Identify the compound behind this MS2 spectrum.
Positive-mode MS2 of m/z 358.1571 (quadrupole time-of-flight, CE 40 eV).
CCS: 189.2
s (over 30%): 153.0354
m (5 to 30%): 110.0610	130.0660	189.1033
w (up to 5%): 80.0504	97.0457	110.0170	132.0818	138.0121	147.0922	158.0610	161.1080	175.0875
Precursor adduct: [M+H]+. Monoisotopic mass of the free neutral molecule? 357.1489. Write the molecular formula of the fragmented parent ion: C19H21FN3O3+. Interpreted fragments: 153.0354 C8H6FO2+. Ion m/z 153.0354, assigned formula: C8H6FO2+. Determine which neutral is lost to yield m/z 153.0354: C11H15N3O. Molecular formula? C19H20FN3O3. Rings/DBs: 11. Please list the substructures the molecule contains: amide, lactam, methoxy, benzene ring, pyridine, aryl fluoride. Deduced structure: COc1cccc(F)c1C(=O)NCC1CC(=O)N(C)C1c1ccncc1.
